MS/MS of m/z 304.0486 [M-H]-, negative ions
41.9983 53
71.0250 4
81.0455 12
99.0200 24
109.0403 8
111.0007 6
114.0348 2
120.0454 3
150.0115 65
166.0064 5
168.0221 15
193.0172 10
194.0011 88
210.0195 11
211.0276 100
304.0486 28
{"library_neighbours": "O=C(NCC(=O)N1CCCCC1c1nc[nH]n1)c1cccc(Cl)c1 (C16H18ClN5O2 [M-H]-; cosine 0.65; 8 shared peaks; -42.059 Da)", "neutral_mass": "305.0567", "formula": "C14H12ClN3O3", "fragments": "211.0276 C9H8ClN2O2-; 194.0011 C9H5ClNO2-; 150.0115 C8H5ClN-; 99.0200 C3H3N2O2-; 41.9983 CNO-", "diagnostic_ions": "41.9983 = cyanate", "rdbe": "10", "smiles": "O=C(CNC(=O)c1ccc(Cl)cc1)NN=Cc1ccoc1", "instrument": "Orbitrap ID-X, MSn scans merged into one pseudo-MS2", "collision_energy": "stepped or merged NCE 20/30/40/60"}
